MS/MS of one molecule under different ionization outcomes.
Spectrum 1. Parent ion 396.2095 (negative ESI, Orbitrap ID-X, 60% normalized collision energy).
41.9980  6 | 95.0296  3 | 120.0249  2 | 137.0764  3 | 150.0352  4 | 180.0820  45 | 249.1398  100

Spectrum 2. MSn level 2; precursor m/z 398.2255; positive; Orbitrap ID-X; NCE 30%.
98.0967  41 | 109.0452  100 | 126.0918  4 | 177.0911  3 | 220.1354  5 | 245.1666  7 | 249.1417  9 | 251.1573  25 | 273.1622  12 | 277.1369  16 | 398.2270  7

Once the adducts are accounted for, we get 397.2168 from 396.2095 as [M-H]-; 397.2182 from 398.2255 as [M+H]+.
{"formula": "C23H28FN3O2", "fragments": "from the [M+H]+ precursor, 251.1573 C14H20FN2O+, 249.1417 C14H18FN2O+, 126.0918 C7H12NO+, 109.0452 C7H6F+, 98.0967 C6H12N+", "smiles": "CC1(C(=O)NCc2ccc(F)cc2)CCCN(C(=O)NCCc2ccccc2)C1", "name": "N3-[(4-FLUOROPHENYL)METHYL]-3-METHYL-N1-(2-PHENYLETHYL)PIPERIDINE-1,3-DICARBOXAMIDE"}
